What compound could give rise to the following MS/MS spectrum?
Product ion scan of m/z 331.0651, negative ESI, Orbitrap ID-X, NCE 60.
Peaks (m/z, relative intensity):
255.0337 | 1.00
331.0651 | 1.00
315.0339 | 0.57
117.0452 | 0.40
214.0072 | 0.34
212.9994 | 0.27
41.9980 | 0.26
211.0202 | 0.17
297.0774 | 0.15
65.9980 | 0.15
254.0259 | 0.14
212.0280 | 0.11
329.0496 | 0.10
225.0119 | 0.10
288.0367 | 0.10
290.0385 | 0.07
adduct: [M-H]-
formula: C18H12N4OS
groups: nitrile; benzene ring; pyridine; thiophene; pyrazole
smiles: Cc1nn(-c2ccccc2)c2[nH]c(=O)c(C#N)c(-c3cccs3)c12
